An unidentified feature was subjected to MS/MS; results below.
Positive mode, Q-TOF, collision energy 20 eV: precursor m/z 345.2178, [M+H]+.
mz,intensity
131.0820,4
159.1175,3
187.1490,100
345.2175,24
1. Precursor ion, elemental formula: C20H29N2O3+
2. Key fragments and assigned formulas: 187.1490 C14H19+; 131.0820 C5H11N2O2+
3. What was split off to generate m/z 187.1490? C6H10N2O3
4. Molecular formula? C20H28N2O3
5. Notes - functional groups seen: amide; benzene ring; morpholine
6. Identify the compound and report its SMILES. CC(C)(C)c1ccc(C2(C(=O)N3CCOC(C(N)=O)C3)CCC2)cc1
